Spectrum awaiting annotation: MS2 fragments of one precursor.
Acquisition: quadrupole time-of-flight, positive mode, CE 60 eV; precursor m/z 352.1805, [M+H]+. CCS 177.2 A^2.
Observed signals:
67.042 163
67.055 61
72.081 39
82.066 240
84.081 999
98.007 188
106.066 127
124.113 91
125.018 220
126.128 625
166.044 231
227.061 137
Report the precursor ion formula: C16H26N5O2S+
Characteristic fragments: 84.081 = tetrahydropyridinium (piperidine type)
Provide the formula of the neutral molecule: C16H25N5O2S
Candidate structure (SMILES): Cc1nsc(N2CC3OC(=O)N(C4CCN(C(C)C)CC4)C3C2)n1
